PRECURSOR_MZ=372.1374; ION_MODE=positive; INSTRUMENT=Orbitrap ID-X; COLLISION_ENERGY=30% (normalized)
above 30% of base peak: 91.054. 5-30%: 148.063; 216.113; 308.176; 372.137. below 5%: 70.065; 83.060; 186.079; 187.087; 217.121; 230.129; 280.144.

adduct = [M+H]+
formula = C19H21N3O3S
smiles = C(c1ccccc1)S(=O)(=O)N(C)C1CCN(c2nc3ccccc3o2)C1
name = N-[1-(1,3-benzoxazol-2-yl)pyrrolidin-3-yl]-N-methyl-1-phenylmethanesulfonamide
